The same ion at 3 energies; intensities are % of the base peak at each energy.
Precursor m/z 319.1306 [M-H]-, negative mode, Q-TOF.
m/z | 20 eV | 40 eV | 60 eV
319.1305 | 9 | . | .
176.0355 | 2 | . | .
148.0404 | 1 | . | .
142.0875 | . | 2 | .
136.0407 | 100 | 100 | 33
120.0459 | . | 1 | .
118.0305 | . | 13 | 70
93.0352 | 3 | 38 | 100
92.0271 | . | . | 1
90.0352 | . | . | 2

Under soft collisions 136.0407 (C7H6NO2-) leads; under hard collisions 93.0352 (C6H5O-) leads.
1. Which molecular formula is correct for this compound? C16H20N2O5
2. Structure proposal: CC1CCCN(C(=O)COc2ccc(C(N)=O)cc2)C1C(=O)O
